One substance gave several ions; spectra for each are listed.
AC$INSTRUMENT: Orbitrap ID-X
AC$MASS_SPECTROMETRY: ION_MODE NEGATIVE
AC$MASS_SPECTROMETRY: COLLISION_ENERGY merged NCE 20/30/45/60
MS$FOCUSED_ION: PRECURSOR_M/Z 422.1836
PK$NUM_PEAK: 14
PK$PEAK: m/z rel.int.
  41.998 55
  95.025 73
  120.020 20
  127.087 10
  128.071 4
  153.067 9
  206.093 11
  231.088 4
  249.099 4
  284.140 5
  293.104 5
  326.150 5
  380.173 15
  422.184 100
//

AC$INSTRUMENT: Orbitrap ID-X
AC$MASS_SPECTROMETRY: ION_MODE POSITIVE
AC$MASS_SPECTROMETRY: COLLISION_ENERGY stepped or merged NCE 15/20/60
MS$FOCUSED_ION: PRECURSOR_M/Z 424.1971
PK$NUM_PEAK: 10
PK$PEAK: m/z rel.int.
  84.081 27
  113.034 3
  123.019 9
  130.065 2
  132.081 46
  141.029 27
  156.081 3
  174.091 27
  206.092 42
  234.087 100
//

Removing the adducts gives 423.1909 from 422.1836 as [M-H]-; 423.1898 from 424.1971 as [M+H]+.
Neutral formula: C22H25N5O4. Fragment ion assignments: from the [M+H]+ precursor, 234.087 C11H12N3O3+; 206.092 C10H12N3O2+; 174.091 C11H12NO+; 132.081 C9H10N+; 84.081 C5H10N+. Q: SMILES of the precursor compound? CC(=O)N1CCC(NC(=O)C2CCCCN2C(=O)c2ccc(=O)[nH]n2)c2ccccc21.
